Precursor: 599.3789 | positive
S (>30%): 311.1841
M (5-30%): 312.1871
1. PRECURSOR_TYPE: [2M+Na]+
2. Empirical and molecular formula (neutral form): C16H24N4O
3. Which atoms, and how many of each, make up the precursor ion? C32H48N8NaO2+
4. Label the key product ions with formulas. 311.1841 C16H24N4NaO+
5. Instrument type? Bruker timsTOF Pro 2
6. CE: 20 eV
7. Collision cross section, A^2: 250.4
